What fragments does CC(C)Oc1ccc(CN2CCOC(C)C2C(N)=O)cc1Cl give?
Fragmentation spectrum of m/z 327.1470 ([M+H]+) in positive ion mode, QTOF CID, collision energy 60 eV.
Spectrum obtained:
│ mass │ abundance │
│ 77.039 │ 16.0 │
│ 105.034 │ 10.2 │
│ 141.011 │ 100.0 │
CCS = 180.9
